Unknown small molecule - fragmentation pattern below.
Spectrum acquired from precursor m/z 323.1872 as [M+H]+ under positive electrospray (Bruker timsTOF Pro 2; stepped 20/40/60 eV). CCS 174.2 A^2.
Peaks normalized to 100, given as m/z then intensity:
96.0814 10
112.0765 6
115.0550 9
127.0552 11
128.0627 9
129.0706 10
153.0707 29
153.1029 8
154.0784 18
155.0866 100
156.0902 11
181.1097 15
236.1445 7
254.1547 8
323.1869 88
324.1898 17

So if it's [M+H]+, the molecule itself is 323.1872 - 1.0073 = 322.1799 Da.
Formula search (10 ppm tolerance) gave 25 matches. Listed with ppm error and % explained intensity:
C19H22N4O +1.7 ppm, 90%
C16H23FN4O2 -1.8 ppm, 83%
C9H20F2N10O +3.0 ppm, 86%
C12H19FN10 +6.5 ppm, 79%
Consensus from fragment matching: C19H22N4O (+1.7 ppm error, RDBE 11).
The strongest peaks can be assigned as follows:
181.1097 C8H13N4O+, loss of C11H10
155.0866 C12H11+, loss of C7H12N4O
154.0784 C12H10+, loss of C7H13N4O
153.0707 C12H9+, loss of C7H14N4O
127.0552 C10H7+, loss of C9H16N4O
Substructures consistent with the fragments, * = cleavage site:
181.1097 *CN1CCC(O)(Cn2ccnn2)C1
155.0866 *CCc1ccc2ccccc2c1
154.0784 *CCc1ccc2ccccc2c1
153.0707 *CCc1ccc2ccccc2c1
The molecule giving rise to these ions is C(CN1CCC(O)(Cn2ccnn2)C1)c1ccc2ccccc2c1 (C19H22N4O).
